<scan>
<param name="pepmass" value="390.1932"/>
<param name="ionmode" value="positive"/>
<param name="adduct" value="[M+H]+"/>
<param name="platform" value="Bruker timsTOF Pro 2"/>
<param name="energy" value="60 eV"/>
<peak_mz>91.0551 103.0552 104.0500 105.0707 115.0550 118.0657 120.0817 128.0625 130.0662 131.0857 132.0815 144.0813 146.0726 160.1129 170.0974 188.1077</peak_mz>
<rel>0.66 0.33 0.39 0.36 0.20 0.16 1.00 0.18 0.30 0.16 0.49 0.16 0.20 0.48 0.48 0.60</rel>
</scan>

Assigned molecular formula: C22H23N5O2
2D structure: O=C(Cn1cnc(-c2ccccc2)n1)NC(CN1CCCC1=O)c1ccccc1
Compound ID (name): N-[2-(2-oxopyrrolidin-1-yl)-1-phenylethyl]-2-(3-phenyl-1H-1,2,4-triazol-1-yl)acetamide
